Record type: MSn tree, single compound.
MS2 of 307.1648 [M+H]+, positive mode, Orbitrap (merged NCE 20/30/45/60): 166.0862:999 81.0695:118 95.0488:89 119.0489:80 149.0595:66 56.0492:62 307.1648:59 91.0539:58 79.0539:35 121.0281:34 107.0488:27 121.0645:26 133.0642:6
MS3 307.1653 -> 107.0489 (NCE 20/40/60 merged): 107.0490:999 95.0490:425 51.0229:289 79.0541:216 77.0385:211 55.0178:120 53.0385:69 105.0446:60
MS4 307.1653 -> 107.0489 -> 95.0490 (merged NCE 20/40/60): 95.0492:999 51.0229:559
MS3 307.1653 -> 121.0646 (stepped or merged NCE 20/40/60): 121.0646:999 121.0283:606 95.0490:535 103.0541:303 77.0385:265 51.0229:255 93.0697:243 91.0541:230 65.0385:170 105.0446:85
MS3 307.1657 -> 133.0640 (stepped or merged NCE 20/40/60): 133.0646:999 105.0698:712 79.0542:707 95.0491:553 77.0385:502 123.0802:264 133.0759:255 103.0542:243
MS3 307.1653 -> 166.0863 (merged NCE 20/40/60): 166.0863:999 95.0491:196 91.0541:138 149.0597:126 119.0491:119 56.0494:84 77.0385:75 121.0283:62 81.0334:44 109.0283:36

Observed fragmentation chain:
C16H23N2O4+ -(C9H16N2O3)-> C7H7O+ -(C)-> C6H7O+
C16H23N2O4+ -(C8H14N2O3)-> C8H9O+
C16H23N2O4+ -(C7H14N2O3)-> C9H9O+
C16H23N2O4+ -(C7H11NO2)-> C9H12NO2+
FORMULA: C16H22N2O4
SMILES: O=C(NCC1COc2ccccc2O1)NC1CCC(O)CC1
